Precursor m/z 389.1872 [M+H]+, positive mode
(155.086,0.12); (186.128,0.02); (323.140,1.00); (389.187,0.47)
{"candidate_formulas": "C24H24N2O3 (+3.2 ppm), C16H25F5N2O3 (+3.6 ppm), C19H24F4N2O2 (+6.5 ppm), C17H35ClFO2PS (+8.1 ppm), C16H23F3N6O2 (-9.1 ppm); 96 CHNOPSFCl formulas within 10 ppm", "formula": "C24H24N2O3", "fragments": "323.140 C19H19N2O3+; 155.086 C12H11+", "rdbe": "14", "smiles": "C1=CC2CC1C1C(=O)N(CC(=O)N(C)CCc3cccc4ccccc34)C(=O)C21", "instrument": "Bruker timsTOF Pro 2", "collision_energy": "20 eV", "ccs": "184.6"}
